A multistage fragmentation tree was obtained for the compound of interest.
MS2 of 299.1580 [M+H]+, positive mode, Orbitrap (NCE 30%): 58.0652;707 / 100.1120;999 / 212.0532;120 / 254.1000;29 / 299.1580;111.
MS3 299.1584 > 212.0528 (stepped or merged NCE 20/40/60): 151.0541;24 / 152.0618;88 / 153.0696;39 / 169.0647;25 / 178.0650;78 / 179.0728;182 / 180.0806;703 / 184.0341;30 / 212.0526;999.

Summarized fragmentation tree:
C18H23N2S+ -(C5H13N)-> C13H10NS+
Formula: C18H22N2S
Smiles: CC(CN(C)C)CN1c2ccccc2Sc2ccccc21
Name: trimeprazine
